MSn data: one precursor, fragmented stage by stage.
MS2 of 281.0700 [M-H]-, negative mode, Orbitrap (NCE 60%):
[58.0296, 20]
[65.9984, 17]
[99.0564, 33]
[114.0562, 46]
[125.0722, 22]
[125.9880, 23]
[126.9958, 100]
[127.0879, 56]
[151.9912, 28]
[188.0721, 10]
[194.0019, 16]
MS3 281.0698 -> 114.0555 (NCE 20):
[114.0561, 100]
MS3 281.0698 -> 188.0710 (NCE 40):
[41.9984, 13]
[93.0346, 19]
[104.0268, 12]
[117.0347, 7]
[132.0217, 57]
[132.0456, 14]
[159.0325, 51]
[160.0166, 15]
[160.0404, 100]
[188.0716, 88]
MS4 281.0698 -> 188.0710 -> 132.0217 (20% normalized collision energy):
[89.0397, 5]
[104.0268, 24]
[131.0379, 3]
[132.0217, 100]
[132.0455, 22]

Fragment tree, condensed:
C13H14ClN2O3- -(C2H4ClNO)-> C11H10NO2- -(C3H6N)-> C8H4O2-
1. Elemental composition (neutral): C13H15ClN2O3
2. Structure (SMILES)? CNC(=O)C1CCCN1C(=O)c1ccc(O)c(Cl)c1
